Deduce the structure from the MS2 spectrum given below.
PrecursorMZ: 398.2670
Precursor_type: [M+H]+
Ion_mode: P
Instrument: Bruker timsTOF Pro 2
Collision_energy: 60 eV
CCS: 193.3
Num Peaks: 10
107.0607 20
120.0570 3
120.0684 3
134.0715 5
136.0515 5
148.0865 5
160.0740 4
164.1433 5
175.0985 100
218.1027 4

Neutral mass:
397.2590
Which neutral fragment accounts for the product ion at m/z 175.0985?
C12H21N3O
Elemental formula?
C21H31N7O
Sum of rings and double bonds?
10
Anyone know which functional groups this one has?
primary amine; urea; imidazole
Enter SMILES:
Cn1ccnc1C(NC(=O)NCC1(N)C2CC3CC(C2)CC1C3)c1nccn1C
